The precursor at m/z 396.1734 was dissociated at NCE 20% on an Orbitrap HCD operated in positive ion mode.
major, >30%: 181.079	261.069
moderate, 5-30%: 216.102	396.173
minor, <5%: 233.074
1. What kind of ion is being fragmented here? [M+H]+
2. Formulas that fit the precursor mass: C14H29N5O4S2 (+0.1 ppm), C21H27ClFNO3 (-0.6 ppm), C22H25N3O2S (-1.6 ppm), C14H27ClFN7OS (-2.3 ppm); 49 CHNOPSFCl formulas within 5 ppm
3. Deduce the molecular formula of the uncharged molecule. C22H25N3O2S
4. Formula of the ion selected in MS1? C22H26N3O2S+
5. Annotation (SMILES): Cc1cc(C)c(NC(=O)CC2SC(Nc3ccc(C)c(C)c3)=NC2=O)c(C)c1
